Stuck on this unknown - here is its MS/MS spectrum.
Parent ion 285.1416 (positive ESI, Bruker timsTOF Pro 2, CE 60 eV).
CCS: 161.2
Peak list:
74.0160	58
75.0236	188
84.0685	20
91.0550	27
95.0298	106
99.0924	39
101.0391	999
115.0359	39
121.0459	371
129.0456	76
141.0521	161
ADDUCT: [M+H]+
NEUTRAL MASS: 284.1336
PRECURSOR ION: C14H19F2N2O2+
FRAGMENTS: 141.0521 C8H7F2+; 115.0359 C6H5F2+; 101.0391 C8H5+; 99.0924 C5H11N2+
FORMULA: C14H18F2N2O2
RDBE: 6
SMILES: CC(c1ccc(F)cc1F)N1CCN(CC(=O)O)CC1
